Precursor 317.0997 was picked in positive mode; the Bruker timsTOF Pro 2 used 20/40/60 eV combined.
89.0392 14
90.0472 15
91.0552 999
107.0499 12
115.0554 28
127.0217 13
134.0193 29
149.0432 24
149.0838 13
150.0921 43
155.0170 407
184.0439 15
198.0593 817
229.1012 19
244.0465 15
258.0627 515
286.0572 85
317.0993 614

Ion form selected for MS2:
[M+H]+
Which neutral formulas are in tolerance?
C13H18ClFN4S (-0.2 ppm), C13H20N2O3S2 (+2.8 ppm), C12H22ClFO4S (+4.1 ppm), C13H15ClF2N4O (+6.9 ppm), C21H13FO2 (+7.8 ppm); 63 CHNOPSFCl formulas within 10 ppm
Q: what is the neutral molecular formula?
C13H20N2O3S2
Precursor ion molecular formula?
C13H21N2O3S2+
What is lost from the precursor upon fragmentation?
CH5N (methylamine) to 286.0572
What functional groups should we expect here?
amide; sulfonamide; thioether; benzene ring
Give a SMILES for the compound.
CNC(=O)C(C)SCc1cccc(S(=O)(=O)N(C)C)c1
